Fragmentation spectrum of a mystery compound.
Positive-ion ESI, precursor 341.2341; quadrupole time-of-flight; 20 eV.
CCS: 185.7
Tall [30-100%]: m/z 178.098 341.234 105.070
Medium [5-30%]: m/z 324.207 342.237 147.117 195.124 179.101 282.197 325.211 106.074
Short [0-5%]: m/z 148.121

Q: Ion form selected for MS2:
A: [M+H]+
Q: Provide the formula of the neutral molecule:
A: C20H28N4O
Q: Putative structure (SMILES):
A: CCC(Cc1ccc(C)cc1)NC1CCC(=O)NC1c1cnn(C)c1
